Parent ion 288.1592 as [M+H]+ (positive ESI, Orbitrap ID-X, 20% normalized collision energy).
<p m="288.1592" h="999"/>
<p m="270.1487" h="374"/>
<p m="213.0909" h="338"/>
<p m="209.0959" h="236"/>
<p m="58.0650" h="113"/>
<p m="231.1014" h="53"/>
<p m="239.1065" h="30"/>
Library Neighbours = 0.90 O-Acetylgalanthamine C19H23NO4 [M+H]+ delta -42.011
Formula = C17H21NO3
Fragments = 270.1487 C17H20NO2+; 231.1014 C14H15O3+; 213.0909 C14H13O2+; 209.0959 C15H13O+; 58.0650 C3H8N+
Class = Amaryllidaceae alkaloids / Galanthamine-type amaryllidaceae alkaloids
Groups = alcohol, methoxy, tertiary amine, benzene ring
Smiles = COc1ccc2c3c1OC1CC(O)C=CC31CCN(C)C2
Name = Epigalantamine
